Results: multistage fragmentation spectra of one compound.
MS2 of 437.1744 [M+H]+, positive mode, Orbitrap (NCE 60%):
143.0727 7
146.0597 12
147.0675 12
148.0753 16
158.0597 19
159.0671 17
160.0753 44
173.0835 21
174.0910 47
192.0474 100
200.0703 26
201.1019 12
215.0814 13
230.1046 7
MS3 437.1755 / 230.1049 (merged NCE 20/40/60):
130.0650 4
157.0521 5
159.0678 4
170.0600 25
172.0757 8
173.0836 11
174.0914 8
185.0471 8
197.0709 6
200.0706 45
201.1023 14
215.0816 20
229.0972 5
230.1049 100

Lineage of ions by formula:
C22H25N6O2S+, minus C9H11N4S gives C13H14N2O2+
{"formula": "C22H24N6O2S", "smiles": "CCc1ccccc1-n1nnnc1SCC(=O)NCCc1c[nH]c2cc(OC)ccc12", "name": "2-[1-(2-ethylphenyl)tetrazol-5-yl]sulfanyl-N-[2-(6-methoxy-1H-indol-3-yl)ethyl]acetamide"}
